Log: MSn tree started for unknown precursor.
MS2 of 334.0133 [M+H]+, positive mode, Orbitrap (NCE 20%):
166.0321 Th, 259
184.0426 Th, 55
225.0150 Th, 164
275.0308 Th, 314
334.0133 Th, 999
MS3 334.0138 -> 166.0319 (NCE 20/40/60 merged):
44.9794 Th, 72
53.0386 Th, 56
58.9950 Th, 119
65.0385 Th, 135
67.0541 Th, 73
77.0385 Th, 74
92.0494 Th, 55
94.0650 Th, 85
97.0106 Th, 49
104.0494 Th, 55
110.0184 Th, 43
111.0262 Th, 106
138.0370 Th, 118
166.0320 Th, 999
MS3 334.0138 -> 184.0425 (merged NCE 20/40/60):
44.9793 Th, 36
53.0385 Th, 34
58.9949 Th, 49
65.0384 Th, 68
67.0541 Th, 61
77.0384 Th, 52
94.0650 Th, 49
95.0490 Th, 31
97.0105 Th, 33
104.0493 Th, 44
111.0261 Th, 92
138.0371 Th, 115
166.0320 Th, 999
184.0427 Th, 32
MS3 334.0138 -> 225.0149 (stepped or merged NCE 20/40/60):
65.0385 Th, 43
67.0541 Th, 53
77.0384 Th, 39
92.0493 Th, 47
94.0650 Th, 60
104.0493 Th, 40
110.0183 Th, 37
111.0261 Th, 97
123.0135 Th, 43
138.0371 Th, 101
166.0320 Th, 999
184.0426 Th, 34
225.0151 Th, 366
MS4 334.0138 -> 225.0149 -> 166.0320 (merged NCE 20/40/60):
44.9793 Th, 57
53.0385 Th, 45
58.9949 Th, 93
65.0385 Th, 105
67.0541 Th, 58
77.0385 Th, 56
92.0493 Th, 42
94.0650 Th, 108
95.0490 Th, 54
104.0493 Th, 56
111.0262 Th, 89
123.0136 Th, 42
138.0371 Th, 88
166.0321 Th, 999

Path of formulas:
C14H12N3OS3+ -(C5H3NS)-> C9H9N2OS2+ -(CHNS)-> C8H8NOS+
Q: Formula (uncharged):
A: C14H11N3OS3
Q: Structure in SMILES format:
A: Cc1sc2nc3n(c(=O)c2c1C)N=C(c1cccs1)CS3
